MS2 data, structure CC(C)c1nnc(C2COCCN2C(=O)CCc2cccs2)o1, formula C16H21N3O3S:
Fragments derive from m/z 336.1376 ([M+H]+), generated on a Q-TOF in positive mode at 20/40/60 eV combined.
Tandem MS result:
+++ (> 30 %)	86.0601 [C4H8NO+], 97.0110 [C5H5S+], 113.0713 [C5H9N2O+], 198.1242 [C9H16N3O2+]
++ (5–30 %)	336.1375 [C16H22N3O3S+]
+ (≤ 5 %)	224.0740 [C11H14NO2S+]
Ion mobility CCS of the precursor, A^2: 172.8
